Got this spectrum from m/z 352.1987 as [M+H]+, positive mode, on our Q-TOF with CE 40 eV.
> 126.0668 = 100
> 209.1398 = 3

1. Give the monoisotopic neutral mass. 351.1907
2. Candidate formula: C16H25N5O4
3. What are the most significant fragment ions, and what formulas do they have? 209.1398 C10H17N4O+; 126.0668 C5H8N3O+
4. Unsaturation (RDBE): 7
5. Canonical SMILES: Cn1nc(CN2CCCCC(NC(=O)C3(C)COC3)C2=O)n(C)c1=O
